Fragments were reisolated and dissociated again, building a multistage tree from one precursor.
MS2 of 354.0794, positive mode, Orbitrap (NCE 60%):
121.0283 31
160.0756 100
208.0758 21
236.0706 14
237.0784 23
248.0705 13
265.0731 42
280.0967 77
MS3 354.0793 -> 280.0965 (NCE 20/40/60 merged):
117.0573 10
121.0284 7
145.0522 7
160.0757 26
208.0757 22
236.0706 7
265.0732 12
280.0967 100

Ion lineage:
C19H16NO4S+ -(C2H2OS)-> C17H14NO3+
Which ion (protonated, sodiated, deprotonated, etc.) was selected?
[M+H]+
Neutral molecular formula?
C19H15NO4S
What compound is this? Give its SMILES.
COc1ccc(N2C=C3C(=O)c4ccccc4OC3SCC2=O)cc1
